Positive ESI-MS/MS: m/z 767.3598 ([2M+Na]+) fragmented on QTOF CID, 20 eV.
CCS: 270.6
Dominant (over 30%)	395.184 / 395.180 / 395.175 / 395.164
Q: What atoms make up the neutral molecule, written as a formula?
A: C21H25FN2O3
Q: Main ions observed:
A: 395.175 C21H25FN2NaO3+
